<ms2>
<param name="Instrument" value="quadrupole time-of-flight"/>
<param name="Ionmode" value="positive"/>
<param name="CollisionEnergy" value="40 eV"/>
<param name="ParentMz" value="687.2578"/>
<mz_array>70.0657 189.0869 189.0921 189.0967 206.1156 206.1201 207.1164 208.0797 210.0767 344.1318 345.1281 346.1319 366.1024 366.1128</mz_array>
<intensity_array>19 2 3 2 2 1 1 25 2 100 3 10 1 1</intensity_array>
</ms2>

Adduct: [2M+H]+
Formula: C19H21NO3S
Fragments: 344.1318 C19H22NO3S+, 208.0797 C11H14NOS+, 70.0657 C4H8N+
Groups: amide; benzene ring; pyrrolidine; thiophene
Smiles: C(=O)(CCc1ccsc1)N1CCCC1c1cccc2c1OCCO2
